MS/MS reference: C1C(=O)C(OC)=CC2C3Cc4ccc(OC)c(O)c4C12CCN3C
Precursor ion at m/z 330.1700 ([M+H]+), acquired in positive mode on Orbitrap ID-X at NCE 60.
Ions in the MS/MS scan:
MAJOR, > 30 %: 44.0495,58.0651,153.0700,181.0650,207.0444
MODERATE, 5–30 %: 91.0542,123.0805,137.0598,152.0623,165.0702,167.0858,168.0573,179.0859,180.0572,195.0807,196.0522,209.0600,211.0758,223.0758,239.0705
